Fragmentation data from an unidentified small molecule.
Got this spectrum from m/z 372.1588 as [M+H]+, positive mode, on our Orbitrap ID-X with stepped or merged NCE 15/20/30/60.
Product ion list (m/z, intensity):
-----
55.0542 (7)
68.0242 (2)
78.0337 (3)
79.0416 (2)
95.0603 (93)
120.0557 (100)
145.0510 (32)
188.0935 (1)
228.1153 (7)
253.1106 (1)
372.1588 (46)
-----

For [M+H]+ the neutral molecule weighs 372.1588 - 1.0073 = 371.1515.
For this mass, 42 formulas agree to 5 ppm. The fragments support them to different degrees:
C14H19F2N7O3 -0.6 ppm, 100%
C19H22ClN5O +0.6 ppm, 100%
C18H22N5O2P +1.1 ppm, 100%
C17H18FN7O2 +2.5 ppm, 100%
C17H21N7OS -3.5 ppm, 100%
No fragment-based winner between C19H22ClN5O and C14H19F2N7O3; C19H22ClN5O is assigned (+0.6 ppm, RDBE 11).
Main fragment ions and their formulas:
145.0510 C7H5N4+, loss of C12H18ClNO
120.0557 C6H6N3+, loss of C13H17ClN2O
95.0603 C5H7N2+, loss of C14H16ClN3O
78.0337 C5H4N+, loss of C14H19ClN4O
55.0542 C4H7+, loss of C15H16ClN5O
Substructure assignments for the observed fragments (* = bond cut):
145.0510 *CN=C(N*)Nc1ccncc1
120.0557 *N=C(*)Nc1ccncc1
95.0603 *Nc1ccncc1
78.0337 *c1ccncc1
Structural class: Phenol ethers
The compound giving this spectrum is 1-[6-(4-chlorophenoxy)hexyl]-2-cyano-3-pyridin-4-ylguanidine, C19H22ClN5O, SMILES c1cnccc1NC(=NCCCCCCOc1ccc(Cl)cc1)NC#N.
